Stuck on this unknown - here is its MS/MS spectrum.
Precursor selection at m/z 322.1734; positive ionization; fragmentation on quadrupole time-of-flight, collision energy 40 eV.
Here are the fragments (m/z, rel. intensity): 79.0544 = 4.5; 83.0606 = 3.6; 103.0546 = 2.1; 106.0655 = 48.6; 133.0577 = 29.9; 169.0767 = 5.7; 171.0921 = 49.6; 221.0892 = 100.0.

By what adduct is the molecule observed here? [M+H]+. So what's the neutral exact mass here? 321.1653. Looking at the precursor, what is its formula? C17H22F2N3O+. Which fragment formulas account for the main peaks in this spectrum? 221.0892 C12H11F2N2+; 171.0921 C11H11N2+; 133.0577 C5H7F2N2+; 106.0655 C7H8N+; 79.0544 C6H7+. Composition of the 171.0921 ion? C11H11N2+. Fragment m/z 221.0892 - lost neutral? C5H11NO. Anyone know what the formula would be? C17H21F2N3O. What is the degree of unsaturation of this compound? 8. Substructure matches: amide; benzene ring; imidazole. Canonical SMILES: CCCCC(=O)NC(Cc1nccn1C(F)F)c1ccccc1.
